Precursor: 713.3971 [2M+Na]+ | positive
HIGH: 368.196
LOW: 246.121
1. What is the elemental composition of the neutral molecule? C19H27N3O3
2. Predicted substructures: amide; lactam; tertiary amine; benzene ring; piperidine; piperazine
3. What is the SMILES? O=C1CN(C(=O)CN2CCC(Oc3c(C)cccc3C)CC2)CCN1
4. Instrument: Bruker timsTOF Pro 2
5. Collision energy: stepped 20/40/60 eV
